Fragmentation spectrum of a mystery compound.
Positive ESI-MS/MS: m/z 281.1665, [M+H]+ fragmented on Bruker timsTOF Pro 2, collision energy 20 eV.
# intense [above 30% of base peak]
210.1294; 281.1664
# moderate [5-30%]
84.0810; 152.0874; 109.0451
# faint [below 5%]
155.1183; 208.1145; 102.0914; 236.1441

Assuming [M+H]+, subtracting the adduct gives 281.1665 - 1.0073 = 280.1592 Da for the neutral.
Only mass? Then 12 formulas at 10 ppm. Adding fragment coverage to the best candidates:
C15H21FN2O2 +1.8 ppm, 98%
C10H22ClFN6 +4.9 ppm, 85%
C8H18F2N8O +7.4 ppm, 94%
C10H24N4O3S +8.3 ppm, 87%
Most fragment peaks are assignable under C15H21FN2O2, so it is kept (+1.8 ppm, RDBE 6).
Explaining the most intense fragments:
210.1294 C12H17FNO+, loss of C3H5NO
155.1183 C8H15N2O+, loss of C7H7FO
152.0874 C9H11FN+, loss of C6H11NO2
109.0451 C7H6F+, loss of C8H16N2O2; fluorobenzyl
84.0810 C5H10N+, loss of C10H12FNO2; tetrahydropyridinium (piperidine type)
Structural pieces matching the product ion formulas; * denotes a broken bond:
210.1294 *N1CCC(OCc2ccccc2F)CC1
155.1183 *C1CCN(C(=O)C(C)N)CC1
109.0451 *Cc1ccccc1F
84.0810 *C1CCN(*)CC1
Compound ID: 2-amino-1-{4-[(2-fluorophenyl)methoxy]piperidin-1-yl}propan-1-one; molecular formula C15H21FN2O2; SMILES CC(N)C(=O)N1CCC(OCc2ccccc2F)CC1
